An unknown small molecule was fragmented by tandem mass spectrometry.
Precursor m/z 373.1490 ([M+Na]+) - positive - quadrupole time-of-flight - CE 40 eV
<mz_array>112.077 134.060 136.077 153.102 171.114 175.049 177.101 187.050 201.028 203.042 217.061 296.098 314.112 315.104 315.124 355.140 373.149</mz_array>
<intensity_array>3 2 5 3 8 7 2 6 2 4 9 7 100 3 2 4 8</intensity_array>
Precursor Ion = C16H22N4NaO5+
Formula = C16H22N4O5
Rdbe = 8
Smiles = COC(=O)c1cccc(NC(=O)CN2CCCC(O)(CC(N)=O)C2)n1
